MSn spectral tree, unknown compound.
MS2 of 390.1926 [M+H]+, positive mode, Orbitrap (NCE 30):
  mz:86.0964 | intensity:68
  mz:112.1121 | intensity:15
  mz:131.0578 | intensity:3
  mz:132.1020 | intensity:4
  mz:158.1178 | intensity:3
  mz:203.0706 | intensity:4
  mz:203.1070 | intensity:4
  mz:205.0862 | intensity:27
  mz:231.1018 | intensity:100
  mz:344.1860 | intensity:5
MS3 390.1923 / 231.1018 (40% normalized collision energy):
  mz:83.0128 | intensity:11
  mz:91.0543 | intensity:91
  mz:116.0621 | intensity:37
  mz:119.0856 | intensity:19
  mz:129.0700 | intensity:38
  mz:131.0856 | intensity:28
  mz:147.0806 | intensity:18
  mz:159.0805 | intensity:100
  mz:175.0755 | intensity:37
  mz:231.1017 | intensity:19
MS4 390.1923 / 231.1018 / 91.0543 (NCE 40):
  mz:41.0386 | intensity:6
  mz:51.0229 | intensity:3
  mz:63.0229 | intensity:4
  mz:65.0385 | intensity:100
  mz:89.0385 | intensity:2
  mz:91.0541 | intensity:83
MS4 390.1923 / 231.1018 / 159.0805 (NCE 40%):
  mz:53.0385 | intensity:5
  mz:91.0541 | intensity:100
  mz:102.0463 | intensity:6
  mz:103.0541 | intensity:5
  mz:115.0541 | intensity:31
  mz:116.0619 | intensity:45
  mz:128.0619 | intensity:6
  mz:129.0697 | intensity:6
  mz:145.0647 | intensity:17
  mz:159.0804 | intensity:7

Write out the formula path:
C21H28NO6+, minus C7H13NO3 gives C14H15O3+, minus C3H4O2 gives C11H11O+
1. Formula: C21H27NO6
2. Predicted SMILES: CCc1cc(=O)oc2c(C)c(OC(C)C(=O)NC(CC(C)C)C(=O)O)ccc12
3. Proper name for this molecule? EiM07-16861
